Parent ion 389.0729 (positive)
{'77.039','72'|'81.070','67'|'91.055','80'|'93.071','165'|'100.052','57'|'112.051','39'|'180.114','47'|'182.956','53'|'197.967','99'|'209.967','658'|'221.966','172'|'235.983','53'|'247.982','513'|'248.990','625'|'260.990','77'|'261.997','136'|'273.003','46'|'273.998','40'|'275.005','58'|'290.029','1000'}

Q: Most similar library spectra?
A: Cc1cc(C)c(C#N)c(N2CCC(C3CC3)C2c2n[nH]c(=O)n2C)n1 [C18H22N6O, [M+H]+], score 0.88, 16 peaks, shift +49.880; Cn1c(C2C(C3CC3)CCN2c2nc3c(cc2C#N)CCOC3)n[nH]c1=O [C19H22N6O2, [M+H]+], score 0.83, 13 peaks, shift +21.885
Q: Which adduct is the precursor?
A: [M+H]+
Q: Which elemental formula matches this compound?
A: C16H17BrN6O
Q: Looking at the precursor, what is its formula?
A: C16H18BrN6O+
Q: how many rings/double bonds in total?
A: 11
Q: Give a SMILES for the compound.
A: C1CN(c2ncc(Br)cc2C#N)C(c2n[nH]c(=O)n2C)C1C1CC1
Q: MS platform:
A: Bruker timsTOF Pro 2
Q: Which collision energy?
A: 40 eV
Q: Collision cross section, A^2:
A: 183.0
